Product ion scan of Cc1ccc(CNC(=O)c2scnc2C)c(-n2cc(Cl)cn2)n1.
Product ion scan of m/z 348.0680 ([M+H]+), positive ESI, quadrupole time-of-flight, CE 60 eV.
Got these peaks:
170.0718;100% C10H8N3+
143.0608;51% C9H7N2+
116.0500;47%
126.0013;35% C5H4NOS+
179.0374;32%
98.0062;24% C4H4NS+
132.0685;17% C8H8N2+
145.0764;17%
70.9951;14%
89.0389;14% C7H5+
142.0529;13% C9H6N2+
131.0606;12% C8H7N2+
118.0552;10%
156.0563;10% C9H6N3+
206.0478;8% C10H9ClN3+
205.0407;8%
129.0454;8% C8H5N2+
169.0641;6%
152.0269;5%
